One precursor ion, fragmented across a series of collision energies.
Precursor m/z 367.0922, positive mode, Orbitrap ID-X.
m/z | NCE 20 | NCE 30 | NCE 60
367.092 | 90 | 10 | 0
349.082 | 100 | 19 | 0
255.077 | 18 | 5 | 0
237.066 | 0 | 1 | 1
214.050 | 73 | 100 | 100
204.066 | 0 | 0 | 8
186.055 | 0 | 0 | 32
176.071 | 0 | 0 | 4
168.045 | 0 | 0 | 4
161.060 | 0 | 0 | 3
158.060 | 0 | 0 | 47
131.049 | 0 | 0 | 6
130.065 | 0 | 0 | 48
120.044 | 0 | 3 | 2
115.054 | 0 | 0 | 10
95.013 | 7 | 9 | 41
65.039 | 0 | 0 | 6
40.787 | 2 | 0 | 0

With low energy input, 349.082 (C19H13N2O5+) is the prominent product ion; with high energy input, 214.050 (C12H8NO3+) is.
1. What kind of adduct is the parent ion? [M+H]+
2. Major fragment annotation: 349.082 C19H13N2O5+, 255.077 C14H11N2O3+, 214.050 C12H8NO3+, 186.055 C11H8NO2+, 158.060 C10H8NO+, 95.013 C5H3O2+
3. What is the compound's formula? C19H14N2O6
4. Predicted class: Benzenoids > Benzene and substituted derivatives > Anilides
5. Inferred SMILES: O=C(Nc1ccc(O)c(C(=O)O)c1)c1cccc(NC(=O)c2ccco2)c1
